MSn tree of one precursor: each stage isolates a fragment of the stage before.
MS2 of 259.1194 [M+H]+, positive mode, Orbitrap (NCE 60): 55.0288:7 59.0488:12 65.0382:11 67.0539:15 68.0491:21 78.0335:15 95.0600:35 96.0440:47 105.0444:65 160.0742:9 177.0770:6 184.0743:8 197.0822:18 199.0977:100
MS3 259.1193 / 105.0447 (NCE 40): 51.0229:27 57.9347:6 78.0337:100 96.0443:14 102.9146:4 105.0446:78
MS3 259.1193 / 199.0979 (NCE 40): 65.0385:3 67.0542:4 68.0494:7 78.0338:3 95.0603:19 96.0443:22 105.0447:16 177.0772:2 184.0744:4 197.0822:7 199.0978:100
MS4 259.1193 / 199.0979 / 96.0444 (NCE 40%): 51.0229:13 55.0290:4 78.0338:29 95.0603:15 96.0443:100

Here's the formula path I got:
C13H15N4O2+, minus C7H10N2O2 gives C6H5N2+
C13H15N4O2+, minus C2H4O2 gives C11H11N4+
Question: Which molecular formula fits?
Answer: C13H14N4O2
Question: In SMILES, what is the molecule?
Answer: COC(=O)C1CCn2c(nnc2-c2cccnc2)C1
